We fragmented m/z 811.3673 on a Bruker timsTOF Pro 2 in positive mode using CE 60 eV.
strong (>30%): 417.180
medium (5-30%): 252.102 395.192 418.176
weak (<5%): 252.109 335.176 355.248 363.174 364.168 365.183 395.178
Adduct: [2M+Na]+
Neutral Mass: 394.1893
Formula: C23H26N2O4
Fragments: 252.102 C16H14NO2+
Rdbe: 12
Name: methyl (3S)-1-(4-{[(3-methylphenyl)methyl]carbamoyl}benzoyl)piperidine-3-carboxylate
Smiles: COC(=O)C1CCCN(C(=O)c2ccc(C(=O)NCc3cccc(C)c3)cc2)C1
